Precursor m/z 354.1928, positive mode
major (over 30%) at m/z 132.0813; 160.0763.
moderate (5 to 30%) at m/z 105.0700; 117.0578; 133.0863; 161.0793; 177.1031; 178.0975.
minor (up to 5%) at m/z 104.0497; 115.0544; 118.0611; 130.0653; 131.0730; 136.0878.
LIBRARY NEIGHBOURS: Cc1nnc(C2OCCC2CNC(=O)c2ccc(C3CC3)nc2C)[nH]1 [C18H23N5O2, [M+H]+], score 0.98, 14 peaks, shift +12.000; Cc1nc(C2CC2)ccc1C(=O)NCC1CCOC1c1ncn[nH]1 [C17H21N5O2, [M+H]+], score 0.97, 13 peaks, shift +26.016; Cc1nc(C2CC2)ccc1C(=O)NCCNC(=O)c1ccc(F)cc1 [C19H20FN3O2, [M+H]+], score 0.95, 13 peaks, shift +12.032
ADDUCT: [M+H]+
CANDIDATE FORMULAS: C19H23N5O2 (+1.0 ppm), C14H26F3N5S (-1.6 ppm), C11H28ClN9S (-6.1 ppm), C17H22F3N5 (+7.9 ppm), C16H27N5O2S (-8.6 ppm); 34 CHNOPSFCl formulas within 10 ppm
FORMULA: C19H23N5O2
FRAGMENTS: 160.0763 C10H10NO+; 132.0813 C9H10N+; 117.0578 C8H7N+
RDBE: 11
GROUPS: amide, lactam, pyridine, pyrazole
SMILES: Cc1nc(C2CC2)ccc1C(=O)NC1CCC(=O)NC1c1ccnn1C
NAME: 6-cyclopropyl-2-methyl-N-[(2R,3R)-2-(1-methyl-1H-pyrazol-5-yl)-6-oxopiperidin-3-yl]pyridine-3-carboxamide
INSTRUMENT: Bruker timsTOF Pro 2
COLLISION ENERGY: 40 eV
CCS: 192.6
